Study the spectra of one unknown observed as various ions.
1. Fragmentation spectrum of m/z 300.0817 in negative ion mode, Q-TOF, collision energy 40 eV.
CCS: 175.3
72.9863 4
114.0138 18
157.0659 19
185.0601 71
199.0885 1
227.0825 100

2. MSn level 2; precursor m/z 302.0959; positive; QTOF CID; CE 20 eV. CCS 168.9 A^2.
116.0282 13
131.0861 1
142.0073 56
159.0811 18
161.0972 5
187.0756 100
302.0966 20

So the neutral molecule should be 301.0890 from 300.0817 as [M-H]-; 301.0886 from 302.0959 as [M+H]+.
{"formula": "C15H15N3O2S", "fragments": "from the [M-H]- precursor, 185.0601 C12H9O2-; 157.0659 C11H9O-; 114.0138 C3H4N3S-", "smiles": "Cc1cc(C)c2c(CC(=O)Nc3nnc(C)s3)coc2c1"}
